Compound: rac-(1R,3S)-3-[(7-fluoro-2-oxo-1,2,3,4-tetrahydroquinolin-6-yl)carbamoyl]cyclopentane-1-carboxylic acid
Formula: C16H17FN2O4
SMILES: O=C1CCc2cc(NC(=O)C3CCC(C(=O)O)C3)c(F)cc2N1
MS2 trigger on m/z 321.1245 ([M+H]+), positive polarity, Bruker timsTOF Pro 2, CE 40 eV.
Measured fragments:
179.0624(1.000) = C9H8FN2O+ / 275.1196(0.094) = C15H16FN2O2+ / 181.0766(0.093) = C12H9N2+ / 151.0669(0.067) = C8H8FN2+ / 207.0575(0.059) = C10H8FN2O2+ / 191.0626(0.048) = C10H8FN2O+ / 95.0493(0.036) = C6H7O+ / 67.0545(0.036) = C5H7+ / 247.1250(0.033) = C14H16FN2O+ / 257.1091(0.023) = C15H14FN2O+ / 161.0720(0.022)
